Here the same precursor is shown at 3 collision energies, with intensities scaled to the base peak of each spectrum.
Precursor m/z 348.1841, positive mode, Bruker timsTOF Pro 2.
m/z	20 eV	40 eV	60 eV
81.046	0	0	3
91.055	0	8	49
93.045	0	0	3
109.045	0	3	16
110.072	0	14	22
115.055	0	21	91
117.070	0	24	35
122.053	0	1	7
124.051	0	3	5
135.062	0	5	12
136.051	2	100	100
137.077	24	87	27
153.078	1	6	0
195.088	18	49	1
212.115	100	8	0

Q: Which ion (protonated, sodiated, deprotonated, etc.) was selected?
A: [M+H]+
Q: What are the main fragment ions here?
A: 212.115 C8H14N5O2+, 195.088 C8H11N4O2+, 137.077 C9H10F+, 135.062 C9H8F+, 117.070 C9H9+, 110.072 C5H8N3+, 109.045 C7H6F+
Q: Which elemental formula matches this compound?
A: C17H22FN5O2
Q: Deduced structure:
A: CNC(=O)Cn1nc(NC(=O)NC(C)c2ccc(C)c(F)c2)cc1C
